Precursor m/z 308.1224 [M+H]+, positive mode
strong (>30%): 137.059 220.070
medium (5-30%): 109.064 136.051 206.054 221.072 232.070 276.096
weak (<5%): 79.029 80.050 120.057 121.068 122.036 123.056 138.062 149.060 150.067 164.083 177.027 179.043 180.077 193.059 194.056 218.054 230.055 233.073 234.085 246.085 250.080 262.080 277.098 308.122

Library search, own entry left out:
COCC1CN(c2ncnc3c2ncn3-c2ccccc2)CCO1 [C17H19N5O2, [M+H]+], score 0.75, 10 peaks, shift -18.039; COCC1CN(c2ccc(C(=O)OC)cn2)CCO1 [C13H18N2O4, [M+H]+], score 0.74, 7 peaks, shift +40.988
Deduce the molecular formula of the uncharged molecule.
C12H16F3N3O3
Any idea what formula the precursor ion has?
C12H17F3N3O3+
Note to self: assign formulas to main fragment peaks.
276.096 C11H13F3N3O2+; 250.080 C9H11F3N3O2+; 232.070 C9H9F3N3O+; 220.070 C8H9F3N3O+; 218.054 C8H7F3N3O+; 206.054 C7H7F3N3O+; 194.056 C8H8N3O3+; 180.077 C8H10N3O2+
SMILES:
COCC1CN(c2ccc(OCC(F)(F)F)nn2)CCO1
Name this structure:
2-(methoxymethyl)-4-[6-(2,2,2-trifluoroethoxy)pyridazin-3-yl]morpholine
Instrument:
Bruker timsTOF Pro 2
Collision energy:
40 eV
Collision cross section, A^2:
162.9
